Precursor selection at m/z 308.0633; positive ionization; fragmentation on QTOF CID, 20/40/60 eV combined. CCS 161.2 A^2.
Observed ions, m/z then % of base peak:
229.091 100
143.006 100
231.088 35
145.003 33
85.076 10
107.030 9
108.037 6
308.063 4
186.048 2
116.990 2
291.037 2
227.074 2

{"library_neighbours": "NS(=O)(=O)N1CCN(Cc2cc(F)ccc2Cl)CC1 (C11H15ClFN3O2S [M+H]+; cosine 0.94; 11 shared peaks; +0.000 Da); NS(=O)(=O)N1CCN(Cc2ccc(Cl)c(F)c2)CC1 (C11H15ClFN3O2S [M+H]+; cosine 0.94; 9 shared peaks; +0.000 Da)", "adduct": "[M+H]+", "candidate_formulas": "C11H15ClFN3O2S (+0.9 ppm), C19H11ClFN (-1.2 ppm), C7H16F2N3O4PS (-2.3 ppm), C10H14ClN3O6 (-3.5 ppm); 63 CHNOPSFCl formulas within 10 ppm", "formula": "C11H15ClFN3O2S", "fragments": "229.091 C11H15ClFN2+, 143.006 C7H5ClF+, 85.076 C4H9N2+", "smiles": "NS(=O)(=O)N1CCN(Cc2c(F)cccc2Cl)CC1"}
